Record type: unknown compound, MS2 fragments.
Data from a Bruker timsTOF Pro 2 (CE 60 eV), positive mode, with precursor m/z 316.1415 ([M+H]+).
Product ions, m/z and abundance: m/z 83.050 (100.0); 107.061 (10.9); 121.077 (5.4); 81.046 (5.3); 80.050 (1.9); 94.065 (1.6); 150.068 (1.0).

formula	C15H17N5O3
rdbe	10
groups	pyrazole
smiles	Cc1noc(C)c1-c1noc(C2OCCC2Cn2cccn2)n1
